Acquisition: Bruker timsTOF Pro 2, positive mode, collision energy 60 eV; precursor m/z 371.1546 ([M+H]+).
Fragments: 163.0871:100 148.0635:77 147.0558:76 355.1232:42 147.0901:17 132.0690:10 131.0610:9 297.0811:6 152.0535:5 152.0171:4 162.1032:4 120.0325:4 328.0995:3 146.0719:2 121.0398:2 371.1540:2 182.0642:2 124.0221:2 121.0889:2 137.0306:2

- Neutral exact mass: 370.1463
- Formula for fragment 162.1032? C9H12N3+
- Proposed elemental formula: C19H22N4O2S
- Structure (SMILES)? CC(C)c1ccc(-c2noc(-c3sc(C4CCCOC4)nc3C)n2)cn1
- Proposed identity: 5-{5-[4-methyl-2-(oxan-3-yl)-1,3-thiazol-5-yl]-1,2,4-oxadiazol-3-yl}-2-(propan-2-yl)pyridine
